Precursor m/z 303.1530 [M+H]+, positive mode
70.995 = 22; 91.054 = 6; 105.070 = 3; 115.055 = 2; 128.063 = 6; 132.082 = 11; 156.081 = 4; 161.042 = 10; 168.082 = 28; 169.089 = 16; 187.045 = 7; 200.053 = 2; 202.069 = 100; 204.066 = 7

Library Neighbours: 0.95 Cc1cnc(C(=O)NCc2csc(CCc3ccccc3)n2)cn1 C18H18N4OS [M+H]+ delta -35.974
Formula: C17H22N2OS
Precursor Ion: C17H23N2OS+
Fragments: 202.069 C12H12NS+; 187.045 C11H9NS+; 105.070 C8H9+; 91.054 C7H7+
Diagnostic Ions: 91.054 = benzyl/tropylium
Rdbe: 8
Groups: secondary amine, benzene ring, thiazole
Smiles: s1cc(CNC2CCOCC2)nc1CCc1ccccc1
Instrument: Bruker timsTOF Pro 2
Collision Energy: 40 eV
Ccs: 167.5
